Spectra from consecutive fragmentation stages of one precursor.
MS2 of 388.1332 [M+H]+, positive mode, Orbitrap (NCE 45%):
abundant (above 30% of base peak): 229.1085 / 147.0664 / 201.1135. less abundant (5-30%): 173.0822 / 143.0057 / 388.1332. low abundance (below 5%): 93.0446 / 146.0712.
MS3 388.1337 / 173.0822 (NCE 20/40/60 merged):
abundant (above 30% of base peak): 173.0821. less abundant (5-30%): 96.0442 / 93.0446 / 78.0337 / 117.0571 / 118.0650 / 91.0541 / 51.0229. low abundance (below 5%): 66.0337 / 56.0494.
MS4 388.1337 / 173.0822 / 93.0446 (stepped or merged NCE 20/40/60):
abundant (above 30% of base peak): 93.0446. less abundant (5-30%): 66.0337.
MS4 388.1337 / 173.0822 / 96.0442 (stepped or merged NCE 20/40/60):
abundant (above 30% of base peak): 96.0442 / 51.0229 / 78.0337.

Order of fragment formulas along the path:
C19H20ClFN5O+, minus C10H11ClFNO gives C9H9N4+
Predicted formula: C19H19ClFN5O
Propose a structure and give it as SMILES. C1CC(C(=O)NCc2ccc(F)c(Cl)c2)CCN1c1nnc2ccccn12
So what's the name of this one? N-[(3-CHLORO-4-FLUOROPHENYL)METHYL]-1-{[1,2,4]TRIAZOLO[4,3-A]PYRIDIN-3-YL}PIPERIDINE-4-CARBOXAMIDE
